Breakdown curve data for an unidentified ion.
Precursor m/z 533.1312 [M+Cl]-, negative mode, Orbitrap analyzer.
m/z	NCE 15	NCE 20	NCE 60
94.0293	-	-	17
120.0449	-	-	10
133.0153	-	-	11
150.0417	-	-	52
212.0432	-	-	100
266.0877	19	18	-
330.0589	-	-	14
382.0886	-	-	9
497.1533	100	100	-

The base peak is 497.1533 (C24H20F3N6O3-) when the collision energy is low and 212.0432 (C9H5F3N3-) when it is high.
Key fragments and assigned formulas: 497.1533 C24H20F3N6O3-; 212.0432 C9H5F3N3-; 94.0293 C5H4NO-. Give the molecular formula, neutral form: C24H21F3N6O3. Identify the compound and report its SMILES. CCOCCn1cc(C(=O)Nc2ccc(-n3nc(-c4cccnc4)cc3C(F)(F)F)cn2)ccc1=O.
